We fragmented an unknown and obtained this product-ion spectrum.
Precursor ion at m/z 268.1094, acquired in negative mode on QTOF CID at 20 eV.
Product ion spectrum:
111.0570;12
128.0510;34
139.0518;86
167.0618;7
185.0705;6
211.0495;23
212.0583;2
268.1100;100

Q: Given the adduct [M-H]-, what is the neutral mass? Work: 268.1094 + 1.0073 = 269.1167 Da.
For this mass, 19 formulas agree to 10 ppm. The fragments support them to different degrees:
C7H17ClFN7O -0.1 ppm, 78%
C15H15N3O2 +0.9 ppm, 81%
C12H16FN3O3 -3.3 ppm, 78%
C8H20N3O5P +9.7 ppm, 45%
Of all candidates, C15H15N3O2 explains the product ions best (+0.9 ppm, RDBE 10).
Fragment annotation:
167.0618 C11H7N2-, loss of C4H7NO2
139.0518 C6H7N2O2-, loss of C9H7N
128.0510 C9H6N-, loss of C6H8N2O2
111.0570 C5H7N2O-, loss of C10H7NO
On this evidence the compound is N-(prop-2-en-1-yl)-2-[(quinolin-4-yl)formamido]acetamide (C15H15N3O2), SMILES C=CCNC(=O)CNC(=O)c1ccnc2ccccc12.
